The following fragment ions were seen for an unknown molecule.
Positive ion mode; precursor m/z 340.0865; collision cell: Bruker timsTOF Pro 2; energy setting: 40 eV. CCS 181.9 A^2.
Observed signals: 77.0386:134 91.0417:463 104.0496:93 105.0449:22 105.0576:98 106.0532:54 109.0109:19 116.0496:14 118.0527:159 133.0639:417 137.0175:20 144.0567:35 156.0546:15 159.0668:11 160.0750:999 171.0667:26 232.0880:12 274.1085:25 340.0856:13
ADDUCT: [M+H]+
FORMULA: C16H13N5O2S
GROUPS: aniline nitrogen; nitrile; sulfonamide; benzene ring
SMILES: Cc1ccc(C#N)cc1S(=O)(=O)Nc1ncn(-c2ccccc2)n1
